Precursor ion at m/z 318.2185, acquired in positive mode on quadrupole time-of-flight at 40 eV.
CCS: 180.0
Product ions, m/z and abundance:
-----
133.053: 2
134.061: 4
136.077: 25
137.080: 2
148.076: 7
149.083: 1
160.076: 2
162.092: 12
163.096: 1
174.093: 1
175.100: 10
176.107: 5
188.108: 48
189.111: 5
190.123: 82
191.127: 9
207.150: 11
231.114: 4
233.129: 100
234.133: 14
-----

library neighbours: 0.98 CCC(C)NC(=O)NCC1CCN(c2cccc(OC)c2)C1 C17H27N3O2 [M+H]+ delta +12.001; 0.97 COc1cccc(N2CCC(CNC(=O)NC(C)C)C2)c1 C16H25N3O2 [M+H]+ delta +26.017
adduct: [M+H]+
candidate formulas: C11H27N9S (+0.7 ppm), C18H27N3O2 (+2.8 ppm), C8H25F2N9O2 (+4.1 ppm), C13H28ClN7 (+5.5 ppm), C13H25F2N7 (-8.6 ppm); 13 CHNOPSFCl formulas within 10 ppm
formula: C18H27N3O2
fragments: 233.129 C13H17N2O2+; 190.123 C12H16NO+; 188.108 C12H14NO+; 162.092 C10H12NO+; 136.077 C8H10NO+
smiles: COc1cccc(N2CCC(CNC(=O)NC3CCCC3)C2)c1
